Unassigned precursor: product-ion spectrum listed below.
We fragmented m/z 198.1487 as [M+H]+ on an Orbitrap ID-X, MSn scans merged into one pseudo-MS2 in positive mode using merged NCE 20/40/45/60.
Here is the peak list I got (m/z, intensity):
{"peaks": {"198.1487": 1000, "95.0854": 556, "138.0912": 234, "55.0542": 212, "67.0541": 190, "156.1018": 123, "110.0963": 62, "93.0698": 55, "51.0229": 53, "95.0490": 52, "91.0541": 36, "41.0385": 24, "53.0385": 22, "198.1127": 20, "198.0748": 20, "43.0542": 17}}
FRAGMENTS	156.1018 C8H14NO2+, 138.0912 C8H12NO+, 110.0963 C7H12N+, 95.0854 C7H11+, 93.0698 C7H9+, 67.0541 C5H7+, 55.0542 C4H7+, 51.0229 C4H3+
NEUTRAL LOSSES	C3H6 (propene) to 156.1018
FORMULA	C11H19NO2
RDBE	3
GROUPS	carboxylic acid; tertiary amine; piperidine; pyrrolidine
SMILES	CC(C)N1C2CCC1CC(C(=O)O)C2
NAME	8-(propan-2-yl)-8-azabicyclo[3.2.1]octane-3-carboxylic acid
